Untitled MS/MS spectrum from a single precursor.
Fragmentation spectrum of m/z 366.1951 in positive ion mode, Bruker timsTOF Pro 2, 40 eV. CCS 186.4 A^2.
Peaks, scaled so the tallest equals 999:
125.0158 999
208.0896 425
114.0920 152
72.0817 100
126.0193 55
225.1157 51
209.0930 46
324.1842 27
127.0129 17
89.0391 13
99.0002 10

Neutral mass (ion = [M+H]+): 366.1951 - 1.0073 = 365.1878 Da.
Searched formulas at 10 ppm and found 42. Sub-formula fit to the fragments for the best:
C17H27N5O2S -2.0 ppm, 100%
C19H28ClN3O2 +2.2 ppm, 100%
C18H28N3O3P +2.7 ppm, 100%
In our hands C19H28ClN3O2 and C17H27N5O2S covered the product ions equally; we went with C19H28ClN3O2 (+2.2 ppm, RDBE 7).
So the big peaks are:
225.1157 C12H18ClN2+, loss of C7H11NO2
208.0896 C12H15ClN+, loss of C7H14N2O2
125.0158 C7H6Cl+, loss of C12H23N3O2; chlorobenzyl
114.0920 C6H12NO+, loss of C13H17ClN2O
72.0817 C4H10N+, loss of C15H19ClN2O2; valine immonium
Annotation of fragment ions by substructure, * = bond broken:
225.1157 *NC1CCN(Cc2ccc(Cl)cc2)CC1
208.0896 *C1CCN(Cc2ccc(Cl)cc2)CC1
125.0158 *Cc1ccc(Cl)cc1
114.0920 *C(NC(C)=O)C(C)C
The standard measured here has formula C19H28ClN3O2 and structure CC(=O)NC(C(=O)NC1CCN(Cc2ccc(Cl)cc2)CC1)C(C)C.
